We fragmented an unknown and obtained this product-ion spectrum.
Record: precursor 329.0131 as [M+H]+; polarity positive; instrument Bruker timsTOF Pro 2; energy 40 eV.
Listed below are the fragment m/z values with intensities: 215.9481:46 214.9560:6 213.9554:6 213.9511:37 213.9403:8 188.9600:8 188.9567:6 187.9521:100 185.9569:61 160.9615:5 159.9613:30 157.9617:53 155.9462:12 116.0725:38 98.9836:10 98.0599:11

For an [M+H]+ ion, the uncharged species has mass 329.0131 - 1.0073 = 328.0058 Da.
The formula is C12H13BrN2O4 (-0.1 ppm, RDBE 7).
Fragment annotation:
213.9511 C7H5BrNO2+, loss of C5H9NO2
185.9569 C6H5BrNO+, loss of C6H9NO3
157.9617 C5H5BrN+, loss of C7H9NO4
155.9462 C5H3BrN+, loss of C7H11NO4
116.0725 C5H10NO2+, loss of C7H4BrNO2
98.0599 C5H8NO+, loss of C7H6BrNO3
Substructures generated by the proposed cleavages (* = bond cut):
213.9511 *C(=O)Cn1cc(Br)ccc1=O
185.9569 *Cn1cc(Br)ccc1=O
116.0725 *N1CCC(C(=O)O)C1
Spectrum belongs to 1-[2-(5-bromo-2-oxo-1,2-dihydropyridin-1-yl)acetyl]pyrrolidine-3-carboxylic acid (C12H13BrN2O4); structure given as O=C(O)C1CCN(C(=O)Cn2cc(Br)ccc2=O)C1.
